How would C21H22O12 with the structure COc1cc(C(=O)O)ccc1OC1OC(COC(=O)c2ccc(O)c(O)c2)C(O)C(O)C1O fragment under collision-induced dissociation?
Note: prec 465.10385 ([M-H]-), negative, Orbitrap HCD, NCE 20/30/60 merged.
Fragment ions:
MZ	I
465.10281	16
297.05994	100
167.03474	34
153.01916	51
152.01146	60
123.04512	11
109.02932	57
108.02156	26
71.01351	6
